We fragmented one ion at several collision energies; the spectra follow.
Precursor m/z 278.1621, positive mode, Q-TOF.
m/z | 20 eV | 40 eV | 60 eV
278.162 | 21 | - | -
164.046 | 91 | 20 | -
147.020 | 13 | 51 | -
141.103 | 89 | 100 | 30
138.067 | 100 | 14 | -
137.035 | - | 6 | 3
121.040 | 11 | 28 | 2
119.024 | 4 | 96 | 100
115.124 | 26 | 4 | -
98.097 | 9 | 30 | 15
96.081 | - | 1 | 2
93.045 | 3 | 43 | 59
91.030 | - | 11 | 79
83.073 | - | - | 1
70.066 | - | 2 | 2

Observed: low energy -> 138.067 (C6H8N3O+) base peak; high energy -> 119.024 (C6H3N2O+) base peak.
Q: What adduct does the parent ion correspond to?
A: [M+H]+
Q: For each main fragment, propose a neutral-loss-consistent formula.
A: 164.046 C7H6N3O2+; 147.020 C7H3N2O2+; 141.103 C7H13N2O+; 138.067 C6H8N3O+; 121.040 C6H5N2O+; 119.024 C6H3N2O+; 115.124 C6H15N2+; 98.097 C6H12N+
Q: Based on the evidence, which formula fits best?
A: C13H19N5O2
Q: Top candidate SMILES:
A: CN1CCC(NC(=O)Nc2cccc(C(N)=O)n2)CC1
